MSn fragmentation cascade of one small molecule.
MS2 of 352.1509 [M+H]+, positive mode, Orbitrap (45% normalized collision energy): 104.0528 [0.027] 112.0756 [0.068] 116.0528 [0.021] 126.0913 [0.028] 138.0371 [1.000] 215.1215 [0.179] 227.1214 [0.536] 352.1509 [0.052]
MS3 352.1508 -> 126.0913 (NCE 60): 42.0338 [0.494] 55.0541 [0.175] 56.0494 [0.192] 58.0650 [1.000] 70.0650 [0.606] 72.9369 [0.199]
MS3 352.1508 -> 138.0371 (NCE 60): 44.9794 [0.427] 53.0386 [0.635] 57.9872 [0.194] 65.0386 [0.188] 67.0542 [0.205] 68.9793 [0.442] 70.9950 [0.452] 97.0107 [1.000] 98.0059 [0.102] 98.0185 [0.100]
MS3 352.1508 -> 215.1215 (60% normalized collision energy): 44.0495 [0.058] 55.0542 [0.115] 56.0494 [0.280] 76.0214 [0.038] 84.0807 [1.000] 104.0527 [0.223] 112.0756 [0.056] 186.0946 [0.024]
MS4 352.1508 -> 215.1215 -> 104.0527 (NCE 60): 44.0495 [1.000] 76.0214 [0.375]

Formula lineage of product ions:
C17H26N3OS2+ -(C10H14N2S2)-> C7H12NO+
C17H26N3OS2+ -(C10H18N2OS)-> C7H8NS+
C17H26N3OS2+ -(C7H7NS)-> C10H19N2OS+ -(C6H9NO)-> C4H10NS+
FORMULA	C17H25N3OS2
SMILES	O=C(C1CCCN(Cc2nc3c(s2)CCC3)C1)N1CCSCC1
